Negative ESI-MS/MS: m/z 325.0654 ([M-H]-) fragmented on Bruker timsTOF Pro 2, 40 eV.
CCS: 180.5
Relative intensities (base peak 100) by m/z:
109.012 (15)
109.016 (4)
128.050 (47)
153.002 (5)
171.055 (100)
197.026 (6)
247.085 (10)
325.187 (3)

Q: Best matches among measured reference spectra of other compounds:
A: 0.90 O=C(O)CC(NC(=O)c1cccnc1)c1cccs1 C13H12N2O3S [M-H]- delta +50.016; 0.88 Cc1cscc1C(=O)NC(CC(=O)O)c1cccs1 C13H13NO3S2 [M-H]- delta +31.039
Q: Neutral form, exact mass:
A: 326.0725
Q: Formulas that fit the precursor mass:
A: C17H14N2O3S (+0.5 ppm), C16H16ClFO4 (+1.7 ppm), C11H16F2N2O5S (-6.5 ppm); 87 CHNOPSFCl formulas within 10 ppm
Q: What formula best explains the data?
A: C17H14N2O3S
Q: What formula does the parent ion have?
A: C17H13N2O3S-
Q: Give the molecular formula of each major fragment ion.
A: 171.055 C10H7N2O-, 128.050 C9H6N-, 109.012 C6H5S-
Q: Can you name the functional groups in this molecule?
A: carboxylic acid, amide, benzene ring, pyridine, thiophene
Q: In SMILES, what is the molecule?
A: O=C(O)CC(NC(=O)c1ccc2ncccc2c1)c1cccs1
